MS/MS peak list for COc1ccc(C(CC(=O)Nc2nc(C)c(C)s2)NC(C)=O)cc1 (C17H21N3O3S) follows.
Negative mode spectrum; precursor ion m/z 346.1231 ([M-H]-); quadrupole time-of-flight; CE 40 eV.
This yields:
>30%: 127.0336 [C5H7N2S-]
5-30%: 126.0258 [C5H6N2S-]; 201.0671 [C11H9N2O2-]; 112.0102 [C4H4N2S-]
<5%: 83.0248; 304.1111 [C15H18N3O2S-]; 100.0220 [C4H6NS-]
CCS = 189.7
